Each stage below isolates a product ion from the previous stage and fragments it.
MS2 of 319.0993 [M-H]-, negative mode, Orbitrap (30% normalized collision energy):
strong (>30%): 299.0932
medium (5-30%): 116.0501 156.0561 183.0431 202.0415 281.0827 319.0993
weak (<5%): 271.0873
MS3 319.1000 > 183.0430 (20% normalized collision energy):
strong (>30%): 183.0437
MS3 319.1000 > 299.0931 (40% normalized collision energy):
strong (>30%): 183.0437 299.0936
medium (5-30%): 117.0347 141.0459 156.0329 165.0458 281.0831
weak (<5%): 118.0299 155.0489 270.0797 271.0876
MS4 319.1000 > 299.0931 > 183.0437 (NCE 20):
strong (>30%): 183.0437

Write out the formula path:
C18H12FN4O- -(C8H7FN)-> C10H5N3O-
C18H12FN4O- -(FH)-> C18H11N4O- -(C8H6N)-> C10H5N3O-
- Composition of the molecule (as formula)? C18H13FN4O
- Translate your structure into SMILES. Cc1c(C#N)cccc1C(=O)Nc1cn[nH]c1-c1ccccc1F
